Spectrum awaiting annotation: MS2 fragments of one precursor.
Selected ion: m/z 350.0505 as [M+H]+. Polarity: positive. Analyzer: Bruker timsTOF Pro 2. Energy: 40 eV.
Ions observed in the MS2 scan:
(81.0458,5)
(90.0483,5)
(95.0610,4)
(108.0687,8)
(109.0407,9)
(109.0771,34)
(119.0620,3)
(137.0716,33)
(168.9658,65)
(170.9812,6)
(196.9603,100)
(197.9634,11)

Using [M+H]+, the arithmetic 350.0505 - 1.0073 gives 349.0432 Da for M.
Elemental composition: C15H16BrN3O2, +1.8 ppm, RDBE 9.
Fragments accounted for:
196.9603 C8H6BrO+, loss of C7H11N3O
170.9812 C7H8Br+, loss of C8H9N3O2
168.9658 C7H6Br+, loss of C8H11N3O2
137.0716 C7H9N2O+, loss of C8H8BrNO
109.0771 C6H9N2+, loss of C9H8BrNO2
109.0407 C5H5N2O+, loss of C10H12BrNO
108.0687 C6H8N2+, loss of C9H9BrNO2
90.0483 C7H6+, loss of C8H11BrN3O2
81.0458 C4H5N2+, loss of C11H12BrNO2
So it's Cc1c(Br)cccc1C(=O)NC1(c2ncc[nH]2)CCOC1, which fits C15H16BrN3O2.
